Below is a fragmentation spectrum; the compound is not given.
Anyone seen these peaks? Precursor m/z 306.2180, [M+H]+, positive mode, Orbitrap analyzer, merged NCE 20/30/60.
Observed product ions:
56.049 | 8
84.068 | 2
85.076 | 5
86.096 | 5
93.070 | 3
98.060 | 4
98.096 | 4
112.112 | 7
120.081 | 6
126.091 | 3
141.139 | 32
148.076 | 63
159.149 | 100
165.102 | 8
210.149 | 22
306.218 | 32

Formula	C17H27N3O2
Smiles	O=C(c1cc2c([nH]1)CCCC2)N1CCN(CC(C)(C)O)CC1
